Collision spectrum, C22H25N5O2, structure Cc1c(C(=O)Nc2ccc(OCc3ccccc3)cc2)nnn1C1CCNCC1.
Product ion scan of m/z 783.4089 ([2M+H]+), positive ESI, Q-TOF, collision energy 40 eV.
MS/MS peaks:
84.0802=4|127.1241=6|255.1503=3|256.1188=4|281.1316=3|309.1334=8|392.2083=100
